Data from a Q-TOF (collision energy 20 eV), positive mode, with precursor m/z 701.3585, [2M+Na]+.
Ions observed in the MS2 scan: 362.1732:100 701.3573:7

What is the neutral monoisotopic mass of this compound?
339.1834
Anyone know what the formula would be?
C21H25NO3
Identify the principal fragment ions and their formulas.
362.1732 C21H25NNaO3+
